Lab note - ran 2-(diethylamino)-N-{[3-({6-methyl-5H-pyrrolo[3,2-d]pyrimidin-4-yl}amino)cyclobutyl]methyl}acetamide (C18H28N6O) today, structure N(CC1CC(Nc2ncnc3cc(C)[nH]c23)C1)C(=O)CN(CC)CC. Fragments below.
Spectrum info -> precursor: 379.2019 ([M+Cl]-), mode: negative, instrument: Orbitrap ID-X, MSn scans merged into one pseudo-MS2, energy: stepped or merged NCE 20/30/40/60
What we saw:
      m/e        RA       Ion
=============================
  41.9981       5.4      CNO-
  90.9713       8.4
 105.0458      23.7   C6H5N2-
 130.0412       5.5   C7H4N3-
 147.0674      67.9   C7H7N4-
 173.0826       6.3   C9H9N4-
 213.1145      50.7 C12H13N4-
 230.1410       6.3 C12H16N5-
 343.2252     100.0 C18H27N6O-
 379.2033      16.9
